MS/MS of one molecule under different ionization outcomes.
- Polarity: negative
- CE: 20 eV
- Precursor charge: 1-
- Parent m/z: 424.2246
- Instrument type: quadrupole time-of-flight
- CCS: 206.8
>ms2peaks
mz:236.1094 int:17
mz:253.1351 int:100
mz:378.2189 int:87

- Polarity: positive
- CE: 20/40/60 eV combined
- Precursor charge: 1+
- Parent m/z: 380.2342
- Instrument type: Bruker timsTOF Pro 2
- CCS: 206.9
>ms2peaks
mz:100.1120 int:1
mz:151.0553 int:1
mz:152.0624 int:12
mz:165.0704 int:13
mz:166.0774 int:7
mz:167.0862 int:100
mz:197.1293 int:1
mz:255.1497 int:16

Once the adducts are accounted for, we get 379.2264 from 424.2246 as [M+HCOO]-, 379.2269 from 380.2342 as [M+H]+.
Question: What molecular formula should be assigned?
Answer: C23H29N3O2
Question: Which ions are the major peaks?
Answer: from the [M+HCOO]- precursor, 378.2189 C23H28N3O2-; 253.1351 C16H17N2O-; 236.1094 C16H14NO-
Question: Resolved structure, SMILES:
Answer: O=C(CCNC(=O)NC1CCCCC1)NC(c1ccccc1)c1ccccc1
